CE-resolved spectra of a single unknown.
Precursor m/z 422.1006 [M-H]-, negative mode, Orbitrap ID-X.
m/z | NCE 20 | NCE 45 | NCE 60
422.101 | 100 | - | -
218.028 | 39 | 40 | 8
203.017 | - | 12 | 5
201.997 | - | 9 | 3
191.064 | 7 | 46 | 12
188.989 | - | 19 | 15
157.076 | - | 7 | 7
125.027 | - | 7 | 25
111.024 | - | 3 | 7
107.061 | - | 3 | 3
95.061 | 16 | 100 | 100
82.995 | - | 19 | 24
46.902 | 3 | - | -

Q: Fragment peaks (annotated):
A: 82.995 C4H3S-
Q: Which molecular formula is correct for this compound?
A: C19H22FN3O3S2
Q: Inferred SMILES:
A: C(NS(=O)(=O)c1ccc(OCC)c(F)c1)C(c1ccsc1)n1nc(C)cc1C
